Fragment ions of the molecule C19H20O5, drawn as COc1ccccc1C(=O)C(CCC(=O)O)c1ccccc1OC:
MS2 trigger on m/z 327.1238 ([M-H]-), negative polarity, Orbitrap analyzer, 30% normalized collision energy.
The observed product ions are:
# mass/charge,rel. int.
59.013,999
240.077,444
255.101,269
